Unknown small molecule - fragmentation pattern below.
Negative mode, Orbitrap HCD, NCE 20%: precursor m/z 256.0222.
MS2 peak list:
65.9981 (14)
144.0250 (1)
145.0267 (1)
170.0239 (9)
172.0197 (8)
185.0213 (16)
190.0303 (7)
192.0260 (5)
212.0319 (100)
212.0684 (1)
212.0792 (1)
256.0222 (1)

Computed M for [M-H]-: 256.0222 + 1.0073 = 257.0295
Formula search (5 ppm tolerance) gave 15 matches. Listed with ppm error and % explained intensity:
C9H11N3O2S2 +0.8 ppm, 73%
C9H3N7O3 -1.0 ppm, 81%
C11H6F3NO3 -2.0 ppm, 99%
C7H12ClNO7 -2.9 ppm, 71%
The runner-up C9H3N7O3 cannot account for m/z 172.0197, which C11H6F3NO3 explains as C10H3FNO-.
In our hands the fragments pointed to C11H6F3NO3: -2.0 ppm, RDBE 8.
Interpretation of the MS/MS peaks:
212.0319 C10H5F3NO-, loss of carbon dioxide (CO2)
192.0260 C10H4F2NO-, loss of CHFO2
190.0303 C10H5FNO2-, loss of CF2O
172.0197 C10H3FNO-, loss of CH2F2O2
170.0239 C10H4NO2-, loss of CHF3O
65.9981 C3NO-, loss of C8H5F3O2
Which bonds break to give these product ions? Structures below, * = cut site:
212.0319 *c1cnoc1-c1ccccc1C(F)(F)F
170.0239 *C(=O)c1cnoc1-c1ccccc1*
65.9981 *c1cnoc1*
The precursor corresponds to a C11H6F3NO3 species with structure c1(-c2ccccc2C(F)(F)F)oncc1C(=O)O.
